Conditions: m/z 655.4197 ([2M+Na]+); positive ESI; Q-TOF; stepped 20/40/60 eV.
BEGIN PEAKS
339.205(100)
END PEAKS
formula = C19H28N2O2
precursor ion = C38H56N4NaO4+
fragments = 339.205 C19H28N2NaO2+
